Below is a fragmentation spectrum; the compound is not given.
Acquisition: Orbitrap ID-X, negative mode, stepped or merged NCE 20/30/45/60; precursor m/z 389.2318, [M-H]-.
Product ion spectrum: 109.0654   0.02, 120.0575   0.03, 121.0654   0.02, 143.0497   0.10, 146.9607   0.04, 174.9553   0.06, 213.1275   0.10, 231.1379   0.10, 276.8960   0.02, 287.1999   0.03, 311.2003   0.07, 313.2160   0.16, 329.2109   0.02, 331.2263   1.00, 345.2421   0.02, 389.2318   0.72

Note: [M-H]- assumed; M = 389.2318 + 1.0073 = 390.2391 Da.
Got 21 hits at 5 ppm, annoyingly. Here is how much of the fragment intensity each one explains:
C16H31FN6O4 0.0 ppm, 75%
C13H32F2N6O5 -2.9 ppm, 85%
C23H34O5 -4.0 ppm, 93%
Note: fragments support C23H34O5 best. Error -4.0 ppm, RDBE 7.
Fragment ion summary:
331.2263 C21H31O3-, loss of C2H2O2
313.2160 C21H29O2-, loss of C2H4O3
231.1379 C15H19O2-, loss of C8H14O3
213.1275 C15H17O-, loss of C8H16O4
143.0497 C10H7O-, loss of C13H26O4
Observed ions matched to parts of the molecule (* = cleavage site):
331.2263 *Oc1cccc2c1CC1CC(O)C(CCC(O)CCCCC)C1C2
313.2160 *c1cccc2c1CC1CC(O)C(CCC(O)CCCCC)C1C2
213.1275 *CCC1C(O)CC2Cc3c(*)cccc3CC21
Answer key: Treprostinil (C23H34O5); SMILES CCCCCC(O)CCC1C(O)CC2Cc3c(cccc3OCC(=O)O)CC21
Assigned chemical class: Benzene and substituted derivatives / Phenoxyacetic acid derivatives
